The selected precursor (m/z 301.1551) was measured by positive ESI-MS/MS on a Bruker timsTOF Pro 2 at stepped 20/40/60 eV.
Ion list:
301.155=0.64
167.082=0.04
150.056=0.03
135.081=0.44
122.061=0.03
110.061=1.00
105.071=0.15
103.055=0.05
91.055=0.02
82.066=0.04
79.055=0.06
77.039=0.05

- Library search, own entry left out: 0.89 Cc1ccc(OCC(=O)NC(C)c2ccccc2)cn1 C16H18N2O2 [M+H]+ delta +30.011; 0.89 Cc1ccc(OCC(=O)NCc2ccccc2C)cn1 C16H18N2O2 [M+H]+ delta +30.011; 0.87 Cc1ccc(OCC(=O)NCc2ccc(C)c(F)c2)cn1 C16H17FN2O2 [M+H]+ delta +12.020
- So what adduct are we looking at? [M+H]+
- Possible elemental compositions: C17H20N2O3 (+1.4 ppm), C9H25ClN6OS (-6.9 ppm), C17H20F4 (-7.6 ppm), C10H25FN4OS2 (+8.1 ppm), C13H26ClFO4 (-8.5 ppm); 33 CHNOPSFCl formulas within 10 ppm
- What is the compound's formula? C17H20N2O3
- Which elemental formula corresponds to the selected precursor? C17H21N2O3+
- Annotate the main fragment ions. 167.082 C8H11N2O2+, 135.081 C9H11O+, 110.061 C6H8NO+, 105.071 C8H9+, 103.055 C8H7+, 82.066 C5H8N+, 79.055 C6H7+, 77.039 C6H5+
- Substructures: amide; methoxy; benzene ring; pyridine
- Elucidated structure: COc1ccccc1C(C)NC(=O)COc1ccc(C)nc1
